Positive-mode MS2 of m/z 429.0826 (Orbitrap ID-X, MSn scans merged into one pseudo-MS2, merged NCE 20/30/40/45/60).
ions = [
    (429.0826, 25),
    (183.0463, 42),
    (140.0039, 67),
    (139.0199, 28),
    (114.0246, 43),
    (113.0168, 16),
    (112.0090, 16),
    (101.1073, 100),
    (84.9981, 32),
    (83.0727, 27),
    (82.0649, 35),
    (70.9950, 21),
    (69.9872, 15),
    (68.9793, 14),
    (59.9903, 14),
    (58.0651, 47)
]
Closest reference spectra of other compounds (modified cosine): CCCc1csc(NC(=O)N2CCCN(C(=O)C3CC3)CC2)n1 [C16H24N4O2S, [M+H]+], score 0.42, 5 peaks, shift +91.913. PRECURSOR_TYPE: [M+H]+. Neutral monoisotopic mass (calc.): 428.0744. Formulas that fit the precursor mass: C23H10F6N2 (+1.2 ppm), C17H21ClN4O3S2 (+2.3 ppm), C17H15F3N4O4S (-3.0 ppm), C16H23Cl2FN2O4S (+3.2 ppm), C18H21Cl2F3O4 (-3.7 ppm); 158 CHNOPSFCl formulas within 5 ppm. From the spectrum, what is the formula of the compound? C17H21ClN4O3S2. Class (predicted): Benzenoids > Benzene and substituted derivatives > Benzenesulfonamides. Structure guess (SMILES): Cc1c(Cl)cccc1S(=O)(=O)Nc1nc(CC(=O)N2CCN(C)CC2)cs1.
